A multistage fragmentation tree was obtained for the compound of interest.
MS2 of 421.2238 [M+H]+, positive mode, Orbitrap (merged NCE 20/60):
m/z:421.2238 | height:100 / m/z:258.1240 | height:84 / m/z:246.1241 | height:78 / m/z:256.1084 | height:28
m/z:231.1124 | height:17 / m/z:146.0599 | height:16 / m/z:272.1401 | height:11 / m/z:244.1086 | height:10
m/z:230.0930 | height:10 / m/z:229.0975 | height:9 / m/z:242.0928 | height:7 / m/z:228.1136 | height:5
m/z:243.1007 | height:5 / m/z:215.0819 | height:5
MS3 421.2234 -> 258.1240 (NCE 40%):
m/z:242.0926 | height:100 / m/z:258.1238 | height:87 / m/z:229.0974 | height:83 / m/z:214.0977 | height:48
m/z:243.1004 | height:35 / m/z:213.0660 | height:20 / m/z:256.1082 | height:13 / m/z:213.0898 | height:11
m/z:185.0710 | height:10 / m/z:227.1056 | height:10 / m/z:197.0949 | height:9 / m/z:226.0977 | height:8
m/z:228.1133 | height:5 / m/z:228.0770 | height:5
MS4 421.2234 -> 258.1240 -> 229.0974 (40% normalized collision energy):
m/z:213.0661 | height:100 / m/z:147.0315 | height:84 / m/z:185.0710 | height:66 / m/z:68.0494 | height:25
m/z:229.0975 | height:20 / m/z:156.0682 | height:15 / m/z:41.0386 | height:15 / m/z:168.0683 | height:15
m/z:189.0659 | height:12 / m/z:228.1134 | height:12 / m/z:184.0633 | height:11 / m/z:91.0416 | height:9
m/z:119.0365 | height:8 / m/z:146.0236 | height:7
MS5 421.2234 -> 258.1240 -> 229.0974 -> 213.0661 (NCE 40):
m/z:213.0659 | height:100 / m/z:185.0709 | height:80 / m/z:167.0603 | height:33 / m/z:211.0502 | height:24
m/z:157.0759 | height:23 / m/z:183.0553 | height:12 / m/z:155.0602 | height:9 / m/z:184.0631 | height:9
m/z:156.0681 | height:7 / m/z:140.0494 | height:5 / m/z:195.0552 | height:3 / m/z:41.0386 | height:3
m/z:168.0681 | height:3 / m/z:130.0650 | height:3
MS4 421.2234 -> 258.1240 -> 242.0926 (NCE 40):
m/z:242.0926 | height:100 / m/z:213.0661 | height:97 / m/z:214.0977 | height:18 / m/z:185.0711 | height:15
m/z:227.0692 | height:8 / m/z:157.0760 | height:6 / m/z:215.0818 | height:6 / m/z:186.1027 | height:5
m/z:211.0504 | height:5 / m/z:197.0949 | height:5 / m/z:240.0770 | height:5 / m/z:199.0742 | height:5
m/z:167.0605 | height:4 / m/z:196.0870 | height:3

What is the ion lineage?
C24H29N4O3+ -(C10H13NO)-> C14H16N3O2+ -(CH3N)-> C13H13N2O2+ -(CH4)-> C12H9N2O2+
C24H29N4O3+ -(C10H13NO)-> C14H16N3O2+ -(CH4)-> C13H12N3O2+
Formula	C24H28N4O3
Class	Piperazines
Smiles	COc1cc2nc(C3CC3)nc(N3CCN(c4ccccc4OC)CC3)c2cc1OC
